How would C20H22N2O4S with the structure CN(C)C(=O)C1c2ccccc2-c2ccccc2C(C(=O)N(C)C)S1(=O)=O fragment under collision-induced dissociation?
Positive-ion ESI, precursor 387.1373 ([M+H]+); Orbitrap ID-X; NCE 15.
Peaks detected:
72.044; 1000 C3H6NO+ | 387.137; 271 C20H23N2O4S+ | 342.079; 135 C18H16NO4S+ | 278.118; 105 C18H16NO2+ | 46.065; 23 C2H8N+ | 250.123; 21 C17H16NO+
